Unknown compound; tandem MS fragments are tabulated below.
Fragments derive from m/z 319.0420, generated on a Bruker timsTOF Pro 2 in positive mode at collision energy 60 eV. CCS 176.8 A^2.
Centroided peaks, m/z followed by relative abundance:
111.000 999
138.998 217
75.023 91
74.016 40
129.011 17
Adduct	[M+H]+
Formula	C14H11ClN4OS
Smiles	Cn1cc(-c2csc(NC(=O)c3cccc(Cl)c3)n2)cn1
